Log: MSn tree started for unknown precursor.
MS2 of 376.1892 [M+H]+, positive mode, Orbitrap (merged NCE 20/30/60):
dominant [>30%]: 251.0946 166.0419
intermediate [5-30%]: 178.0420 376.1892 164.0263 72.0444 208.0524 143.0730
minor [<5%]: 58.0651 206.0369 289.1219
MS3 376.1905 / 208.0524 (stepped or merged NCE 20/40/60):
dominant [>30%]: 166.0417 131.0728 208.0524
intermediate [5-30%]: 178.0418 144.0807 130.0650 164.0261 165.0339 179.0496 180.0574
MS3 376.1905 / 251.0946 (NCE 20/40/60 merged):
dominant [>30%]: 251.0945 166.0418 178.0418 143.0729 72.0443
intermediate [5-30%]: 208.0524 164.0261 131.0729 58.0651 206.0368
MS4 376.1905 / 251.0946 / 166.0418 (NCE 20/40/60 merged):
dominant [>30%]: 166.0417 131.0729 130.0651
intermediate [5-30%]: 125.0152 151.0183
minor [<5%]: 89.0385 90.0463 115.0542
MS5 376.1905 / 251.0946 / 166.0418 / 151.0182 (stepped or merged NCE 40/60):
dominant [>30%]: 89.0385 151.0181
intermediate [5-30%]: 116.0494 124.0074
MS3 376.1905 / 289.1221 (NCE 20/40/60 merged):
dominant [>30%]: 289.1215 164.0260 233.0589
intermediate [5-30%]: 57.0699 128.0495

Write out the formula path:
C19H27ClN5O+, minus C8H16N4 gives C11H11ClNO+
C19H27ClN5O+, minus C6H11N3 gives C13H16ClN2O+, minus C4H7NO gives C9H9ClN+, minus CH3 gives C8H6ClN+
C19H27ClN5O+, minus C4H9NO gives C15H18ClN4+
1. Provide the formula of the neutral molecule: C19H26ClN5O
2. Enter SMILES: CC(C)Cn1ncnc1CN1CC(CC(=O)N(C)C)c2cc(Cl)ccc21
